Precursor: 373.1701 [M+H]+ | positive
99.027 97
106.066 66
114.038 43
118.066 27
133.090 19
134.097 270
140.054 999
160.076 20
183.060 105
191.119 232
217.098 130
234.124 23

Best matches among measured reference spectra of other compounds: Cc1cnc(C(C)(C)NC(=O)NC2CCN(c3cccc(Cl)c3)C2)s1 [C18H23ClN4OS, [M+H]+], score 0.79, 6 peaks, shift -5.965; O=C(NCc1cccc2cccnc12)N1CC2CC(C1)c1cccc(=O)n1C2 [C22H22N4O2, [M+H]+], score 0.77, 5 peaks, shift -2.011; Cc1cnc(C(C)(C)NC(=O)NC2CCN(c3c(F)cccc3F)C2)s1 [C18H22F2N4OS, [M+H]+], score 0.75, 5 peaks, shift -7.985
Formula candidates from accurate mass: C11H26ClFN8OS (+1.4 ppm), C13H23F3N4O5 (+2.1 ppm), C16H22F6N2O (-2.2 ppm), C19H24N4O2S (+2.2 ppm), C11H20F4N8O2 (-4.6 ppm); 83 CHNOPSFCl formulas within 10 ppm
What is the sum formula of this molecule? C19H24N4O2S
Can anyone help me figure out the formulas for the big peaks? 191.119 C11H15N2O+, 140.054 C7H10NS+, 134.097 C9H12N+
Proposed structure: Cc1nc(C)c(C(C)NC(=O)NCC(=O)N2CCCc3ccccc32)s1
Instrument: Bruker timsTOF Pro 2
Energy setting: 20/40/60 eV combined
Collision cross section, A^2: 185.9
